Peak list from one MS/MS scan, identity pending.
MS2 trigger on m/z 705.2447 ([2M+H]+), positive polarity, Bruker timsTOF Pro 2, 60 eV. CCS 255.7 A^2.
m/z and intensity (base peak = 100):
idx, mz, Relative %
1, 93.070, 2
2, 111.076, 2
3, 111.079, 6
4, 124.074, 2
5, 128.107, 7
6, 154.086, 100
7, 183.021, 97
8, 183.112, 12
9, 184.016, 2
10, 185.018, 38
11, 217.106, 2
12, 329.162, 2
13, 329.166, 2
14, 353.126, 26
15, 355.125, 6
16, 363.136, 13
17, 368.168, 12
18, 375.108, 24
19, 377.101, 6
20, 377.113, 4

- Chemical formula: C17H21ClN2O4
- Molecular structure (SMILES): O=C(NCc1cc(Cl)c2c(c1)OCCO2)N1CCC2(CCOC2)C1
